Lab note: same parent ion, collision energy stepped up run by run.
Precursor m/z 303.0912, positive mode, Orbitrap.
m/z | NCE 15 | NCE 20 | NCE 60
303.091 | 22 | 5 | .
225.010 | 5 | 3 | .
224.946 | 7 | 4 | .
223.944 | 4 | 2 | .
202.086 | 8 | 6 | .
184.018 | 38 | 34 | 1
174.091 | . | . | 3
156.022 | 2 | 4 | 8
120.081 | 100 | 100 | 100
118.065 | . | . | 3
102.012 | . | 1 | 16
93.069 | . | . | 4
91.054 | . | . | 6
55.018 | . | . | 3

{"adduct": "[M+H]+", "formula": "C14H14N4O2S", "smiles": "Cc1ccc(N2CC(C(=O)Nc3nncs3)CC2=O)cc1", "name": "1-(4-methylphenyl)-5-oxo-N-(1,3,4-thiadiazol-2-yl)pyrrolidine-3-carboxamide"}
